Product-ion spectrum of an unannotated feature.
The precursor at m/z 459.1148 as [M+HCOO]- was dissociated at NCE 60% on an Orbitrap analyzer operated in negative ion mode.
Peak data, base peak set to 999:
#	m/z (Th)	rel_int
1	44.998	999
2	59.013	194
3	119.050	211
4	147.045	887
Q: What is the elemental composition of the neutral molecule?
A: C18H22O11
Q: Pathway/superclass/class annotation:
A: Terpenoids / Monoterpenoids / Iridoids monoterpenoids
Q: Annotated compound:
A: Asperuloside
Q: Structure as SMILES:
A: O1C(=O)C2=COC(OC3OC(CO)C(O)C(O)C3O)C3C(COC(C)=O)=CC1C23
